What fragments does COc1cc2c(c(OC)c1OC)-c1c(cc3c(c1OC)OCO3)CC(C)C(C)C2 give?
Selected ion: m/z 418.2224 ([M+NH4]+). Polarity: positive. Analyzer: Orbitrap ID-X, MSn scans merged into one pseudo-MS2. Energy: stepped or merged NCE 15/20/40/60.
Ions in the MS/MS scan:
* 227.070[54]
* 242.094[59]
* 243.065[21]
* 255.065[20]
* 257.081[24]
* 258.088[25]
* 269.081[50]
* 270.089[49]
* 273.112[25]
* 285.076[155]
* 299.092[32]
* 300.099[157]
* 301.107[34]
* 331.117[56]
* 401.195[1000]
